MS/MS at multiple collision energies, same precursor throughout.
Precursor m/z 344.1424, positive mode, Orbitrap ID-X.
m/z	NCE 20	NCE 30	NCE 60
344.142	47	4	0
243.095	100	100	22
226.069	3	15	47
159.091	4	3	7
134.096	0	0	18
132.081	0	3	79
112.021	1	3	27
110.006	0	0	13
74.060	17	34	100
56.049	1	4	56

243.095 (C14H15N2S+) rules the low-energy spectrum, and 74.060 (C3H8NO+) rules the high-energy one.
Adduct	[M+H]+
Fragments	243.095 C14H15N2S+; 226.069 C14H12NS+; 134.096 C9H12N+; 132.081 C9H10N+; 112.021 C5H6NS+; 110.006 C5H4NS+; 74.060 C3H8NO+; 56.049 C3H6N+
Formula	C18H21N3O2S
Smiles	Cc1ccc(C2=NN(C(=O)CNCCO)C(c3cccs3)C2)cc1
